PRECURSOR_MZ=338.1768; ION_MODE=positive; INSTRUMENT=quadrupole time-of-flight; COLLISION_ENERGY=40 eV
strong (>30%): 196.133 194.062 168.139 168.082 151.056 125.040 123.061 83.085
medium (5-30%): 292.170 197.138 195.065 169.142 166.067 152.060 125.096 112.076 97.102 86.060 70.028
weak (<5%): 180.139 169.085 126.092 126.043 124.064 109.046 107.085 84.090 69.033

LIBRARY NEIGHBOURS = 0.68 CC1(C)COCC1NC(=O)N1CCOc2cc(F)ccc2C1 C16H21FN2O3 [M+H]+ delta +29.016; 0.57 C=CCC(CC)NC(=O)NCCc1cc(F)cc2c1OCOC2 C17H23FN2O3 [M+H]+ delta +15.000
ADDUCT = [M+H]+
FORMULA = C18H24FNO4
SMILES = CC(C)CC(C)(CC(=O)O)C(=O)N1CCOc2cc(F)ccc2C1
